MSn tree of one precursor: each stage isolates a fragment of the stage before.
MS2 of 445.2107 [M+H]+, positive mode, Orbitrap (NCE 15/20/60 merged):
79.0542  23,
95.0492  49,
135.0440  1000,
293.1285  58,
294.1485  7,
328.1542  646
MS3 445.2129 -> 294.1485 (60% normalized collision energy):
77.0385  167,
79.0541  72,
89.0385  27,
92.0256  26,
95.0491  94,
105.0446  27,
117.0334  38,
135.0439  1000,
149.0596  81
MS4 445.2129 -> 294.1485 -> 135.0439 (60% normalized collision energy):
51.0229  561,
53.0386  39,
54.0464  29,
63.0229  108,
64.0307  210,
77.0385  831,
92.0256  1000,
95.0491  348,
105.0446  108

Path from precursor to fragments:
C27H29N2O4+ -(C8H9NO2)-> C19H20NO2+ -(C11H13N)-> C8H7O2+
Elemental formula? C27H28N2O4. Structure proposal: CCOc1ccc(C(CNC(=O)c2ccccc2OC)c2c[nH]c3ccccc23)cc1OC.
